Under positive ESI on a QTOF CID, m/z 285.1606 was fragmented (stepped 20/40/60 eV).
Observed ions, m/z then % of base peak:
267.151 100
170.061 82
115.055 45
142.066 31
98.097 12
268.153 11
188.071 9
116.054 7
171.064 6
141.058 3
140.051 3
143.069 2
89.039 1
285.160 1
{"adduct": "[M+H]+", "candidate_formulas": "C11H26Cl2N4 (-0.5 ppm), C17H20N2O2 (+3.0 ppm), C11H22F2N2O4 (-5.1 ppm); 22 CHNOPSFCl formulas within 10 ppm", "formula": "C17H20N2O2", "fragments": "267.151 C17H19N2O+, 170.061 C11H8NO+, 142.066 C10H8N+, 141.058 C10H7N+, 98.097 C6H12N+", "neutral_losses": "H2O (water) to 267.151", "smiles": "C(O)C1CCCCN1C(=O)c1cccc2ccc(C)nc12"}
